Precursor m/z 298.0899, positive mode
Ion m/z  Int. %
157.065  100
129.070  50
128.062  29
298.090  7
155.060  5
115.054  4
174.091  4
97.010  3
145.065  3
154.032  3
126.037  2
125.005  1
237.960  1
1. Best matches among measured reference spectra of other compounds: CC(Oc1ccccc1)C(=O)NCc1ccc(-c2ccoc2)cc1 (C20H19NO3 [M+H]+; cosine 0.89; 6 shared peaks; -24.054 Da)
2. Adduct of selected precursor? [M+H-H2O]+
3. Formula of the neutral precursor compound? C17H17NO3S
4. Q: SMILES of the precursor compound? O=C(Cc1cccs1)NCCC(O)c1cc2ccccc2o1
5. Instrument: Orbitrap ID-X
6. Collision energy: NCE 15/20/60 merged
